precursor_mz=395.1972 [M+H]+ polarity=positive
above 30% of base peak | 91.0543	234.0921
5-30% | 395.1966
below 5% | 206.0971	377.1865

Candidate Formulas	C23H26N2O4 (+1.7 ppm), C10H29Cl2FN10O (+3.1 ppm), C19H22N8O2 (+8.5 ppm), C17H31FN2O5S (-9.8 ppm); 90 CHNOPSFCl formulas within 10 ppm
Formula	C23H26N2O4
Precursor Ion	C23H27N2O4+
Smiles	C(c1ccccc1)n1cc(C(=O)NC2COCCC2(O)COC)c2ccccc21
Instrument	Bruker timsTOF Pro 2
Collision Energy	20/40/60 eV combined
Ccs	196.8
